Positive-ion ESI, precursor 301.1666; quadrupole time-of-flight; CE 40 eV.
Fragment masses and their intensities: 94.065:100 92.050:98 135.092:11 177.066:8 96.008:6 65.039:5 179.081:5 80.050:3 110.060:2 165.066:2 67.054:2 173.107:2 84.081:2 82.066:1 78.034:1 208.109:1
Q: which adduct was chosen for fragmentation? [M+H]+. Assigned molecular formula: C16H20N4O2. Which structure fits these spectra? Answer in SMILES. CN(Cc1cccnc1)CC1CCN(C(=O)c2ccon2)C1. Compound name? methyl({[1-(1,2-oxazole-3-carbonyl)pyrrolidin-3-yl]methyl})[(pyridin-3-yl)methyl]amine.
